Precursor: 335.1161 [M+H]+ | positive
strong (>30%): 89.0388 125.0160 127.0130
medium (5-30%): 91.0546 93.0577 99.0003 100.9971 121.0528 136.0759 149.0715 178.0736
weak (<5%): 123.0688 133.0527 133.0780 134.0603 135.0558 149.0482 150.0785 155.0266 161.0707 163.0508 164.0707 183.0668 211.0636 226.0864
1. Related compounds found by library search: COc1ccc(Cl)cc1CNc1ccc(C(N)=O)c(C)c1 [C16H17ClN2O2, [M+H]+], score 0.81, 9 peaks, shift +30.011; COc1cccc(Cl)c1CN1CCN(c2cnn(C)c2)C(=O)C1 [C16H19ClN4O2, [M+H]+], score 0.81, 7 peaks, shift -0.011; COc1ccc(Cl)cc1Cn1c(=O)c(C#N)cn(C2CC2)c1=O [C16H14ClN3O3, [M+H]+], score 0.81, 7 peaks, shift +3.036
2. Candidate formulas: C17H19ClN2O3 (+1.2 ppm), C13H20F2N4S2 (-2.8 ppm), C11H20ClN6O2P (+4.3 ppm), C11H21ClF2N2O5 (-5.6 ppm), C18H14N4O3 (+6.7 ppm); 80 CHNOPSFCl formulas within 10 ppm
3. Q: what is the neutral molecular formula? C17H19ClN2O3
4. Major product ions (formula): 125.0160 C7H6Cl+, 99.0003 C5H4Cl+, 89.0388 C7H5+
5. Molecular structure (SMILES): CNC(=O)c1ccc(OC)c(NCc2cc(Cl)ccc2OC)c1
6. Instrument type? Bruker timsTOF Pro 2
7. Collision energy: 60 eV
8. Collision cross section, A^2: 176.2
